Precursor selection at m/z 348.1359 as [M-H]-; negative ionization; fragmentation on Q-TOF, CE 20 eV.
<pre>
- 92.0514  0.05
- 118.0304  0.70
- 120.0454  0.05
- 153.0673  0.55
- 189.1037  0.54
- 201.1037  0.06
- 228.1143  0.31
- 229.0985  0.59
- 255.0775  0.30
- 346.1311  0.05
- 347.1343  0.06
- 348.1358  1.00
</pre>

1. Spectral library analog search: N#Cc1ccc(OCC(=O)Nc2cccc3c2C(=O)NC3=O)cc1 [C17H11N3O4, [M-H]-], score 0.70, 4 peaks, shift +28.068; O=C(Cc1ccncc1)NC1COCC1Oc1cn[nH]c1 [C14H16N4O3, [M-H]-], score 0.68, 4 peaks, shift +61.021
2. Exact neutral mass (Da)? 349.1426
3. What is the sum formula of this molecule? C20H19N3O3
4. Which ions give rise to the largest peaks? 255.0775 C14H11N2O3-; 229.0985 C13H13N2O2-; 228.1143 C13H14N3O-; 201.1037 C12H13N2O-; 189.1037 C11H13N2O-; 153.0673 C7H9N2O2-; 120.0454 C7H6NO-; 118.0304 C7H4NO-
5. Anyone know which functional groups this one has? amide, benzene ring, pyrrolidine
6. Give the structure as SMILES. O=C(Nc1ccccc1)C1CCCN1C(=O)Cc1noc2ccccc12
